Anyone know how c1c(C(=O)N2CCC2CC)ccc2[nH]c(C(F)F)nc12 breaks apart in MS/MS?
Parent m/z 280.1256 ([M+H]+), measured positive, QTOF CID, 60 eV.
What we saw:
- major (> 30 %): 90.0340, 116.0373 [C7H4N2+], 117.0452 [C7H5N2+], 167.0423 [C8H5F2N2+]
- moderate (5–30 %): 102.0339 [C7H4N+], 120.0246, 127.0293 [C8H3N2+], 129.0451 [C8H5N2+], 140.0312, 147.0357 [C8H4FN2+], 148.0348, 149.0516, 175.0300 [C9H4FN2O+], 195.0372 [C9H5F2N2O+], 195.0482
- minor (≤ 5 %): 100.0188, 119.0596 [C7H7N2+]
Collision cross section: 163.2
